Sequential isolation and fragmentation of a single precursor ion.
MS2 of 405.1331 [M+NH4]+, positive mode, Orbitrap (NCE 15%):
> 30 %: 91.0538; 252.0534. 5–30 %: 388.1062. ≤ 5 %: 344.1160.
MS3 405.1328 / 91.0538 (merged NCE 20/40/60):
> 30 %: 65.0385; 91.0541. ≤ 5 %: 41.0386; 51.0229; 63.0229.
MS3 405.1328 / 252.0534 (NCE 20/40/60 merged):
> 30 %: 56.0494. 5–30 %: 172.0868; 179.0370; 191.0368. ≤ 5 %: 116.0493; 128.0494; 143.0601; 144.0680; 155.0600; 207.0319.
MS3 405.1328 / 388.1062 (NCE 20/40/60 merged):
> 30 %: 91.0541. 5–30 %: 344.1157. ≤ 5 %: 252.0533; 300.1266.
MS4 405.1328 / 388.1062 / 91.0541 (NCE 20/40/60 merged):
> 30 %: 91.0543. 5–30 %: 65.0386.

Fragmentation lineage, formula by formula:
C19H22ClN4O4+, minus C12H15ClN4O4 gives C7H7+
C19H22ClN4O4+, minus C8H11NO2 gives C11H11ClN3O2+
C19H22ClN4O4+, minus H3N gives C19H19ClN3O4+, minus C12H12ClN3O4 gives C7H7+
{"formula": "C19H18ClN3O4", "smiles": "O=C1Nc2nc(Cl)ccc2C2(CCN(C(=O)OCc3ccccc3)CC2)O1"}
